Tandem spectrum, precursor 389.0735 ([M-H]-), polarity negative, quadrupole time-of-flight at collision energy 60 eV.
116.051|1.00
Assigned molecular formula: C19H19ClN2O3S. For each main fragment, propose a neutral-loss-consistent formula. 116.051 C8H6N-. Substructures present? amide; sulfonamide; benzene ring; pyrrolidine; aryl chloride. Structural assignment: CC(NS(=O)(=O)c1ccc(Cl)cc1)C(=O)N1C2CCC1c1ccccc12.
